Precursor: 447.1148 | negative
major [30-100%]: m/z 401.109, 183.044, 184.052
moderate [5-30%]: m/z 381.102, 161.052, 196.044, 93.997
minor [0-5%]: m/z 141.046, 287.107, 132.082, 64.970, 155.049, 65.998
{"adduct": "[M+HCOO]-", "formula": "C19H19FN4O3S", "smiles": "CNS(=O)(=O)c1cccc(C(C)NC(=O)c2cn[nH]c2-c2ccccc2F)c1", "instrument": "Orbitrap ID-X, MSn scans merged into one pseudo-MS2", "collision_energy": "NCE 15/20/40/60 merged"}
